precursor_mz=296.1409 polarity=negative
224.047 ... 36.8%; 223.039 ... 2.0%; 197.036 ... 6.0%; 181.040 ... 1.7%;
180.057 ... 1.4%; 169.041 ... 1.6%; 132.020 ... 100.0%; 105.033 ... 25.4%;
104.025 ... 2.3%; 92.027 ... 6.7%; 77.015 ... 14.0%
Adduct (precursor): [M-H]-
What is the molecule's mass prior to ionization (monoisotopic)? 297.1477
Elemental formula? C17H19N3O2
Give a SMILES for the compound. COc1cccc(C(=O)Nc2cc(C#N)cn2C(C)(C)C)c1
MS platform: Bruker timsTOF Pro 2
Collision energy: 60 eV
Collision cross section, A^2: 175.3
